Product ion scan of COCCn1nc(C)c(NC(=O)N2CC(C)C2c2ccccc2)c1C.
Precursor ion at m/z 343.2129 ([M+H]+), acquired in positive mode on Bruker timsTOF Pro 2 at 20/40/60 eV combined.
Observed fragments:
s >30%	164.0823; 196.1088; 343.2137
m 5-30%	225.1354
w <5%	80.0502; 95.0608; 121.0402; 121.0752; 123.0557; 138.0669
